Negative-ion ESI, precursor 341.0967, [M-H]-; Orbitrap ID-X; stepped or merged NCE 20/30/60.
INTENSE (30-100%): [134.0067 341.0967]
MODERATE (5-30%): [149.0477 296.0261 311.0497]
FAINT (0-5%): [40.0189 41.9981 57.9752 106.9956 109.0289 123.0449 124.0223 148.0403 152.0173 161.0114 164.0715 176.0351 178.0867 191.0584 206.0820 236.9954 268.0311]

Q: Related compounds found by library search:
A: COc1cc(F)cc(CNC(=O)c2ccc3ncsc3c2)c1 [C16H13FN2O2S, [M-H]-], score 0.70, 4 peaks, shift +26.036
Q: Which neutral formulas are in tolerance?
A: C16H12F2N6O (-0.3 ppm), C18H18N2O3S (+0.5 ppm), C11H18N8OS2 (-1.5 ppm); 46 CHNOPSFCl formulas within 5 ppm
Q: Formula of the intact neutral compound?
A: C18H18N2O3S
Q: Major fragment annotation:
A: 311.0497 C16H11N2O3S-; 206.0820 C11H12NO3-; 164.0715 C9H10NO2-; 134.0067 C7H4NS-
Q: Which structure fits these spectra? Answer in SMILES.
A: COc1ccc(C(C)NC(=O)c2ccc3ncsc3c2)cc1OC
